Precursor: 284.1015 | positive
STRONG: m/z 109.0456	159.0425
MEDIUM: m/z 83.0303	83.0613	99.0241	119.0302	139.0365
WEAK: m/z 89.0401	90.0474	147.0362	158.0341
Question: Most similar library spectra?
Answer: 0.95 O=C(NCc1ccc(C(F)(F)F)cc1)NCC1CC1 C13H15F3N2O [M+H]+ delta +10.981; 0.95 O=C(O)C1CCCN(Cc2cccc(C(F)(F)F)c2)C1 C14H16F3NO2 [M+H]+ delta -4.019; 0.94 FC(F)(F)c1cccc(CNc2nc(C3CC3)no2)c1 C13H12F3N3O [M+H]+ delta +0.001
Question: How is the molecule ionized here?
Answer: [M+H]+
Question: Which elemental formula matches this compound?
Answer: C13H12F3N3O
Question: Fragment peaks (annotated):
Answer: 159.0425 C8H6F3+, 83.0613 C4H7N2+
Question: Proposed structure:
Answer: Cn1nccc1C(=O)NCc1ccc(C(F)(F)F)cc1
Question: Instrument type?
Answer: Bruker timsTOF Pro 2
Question: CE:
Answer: 60 eV
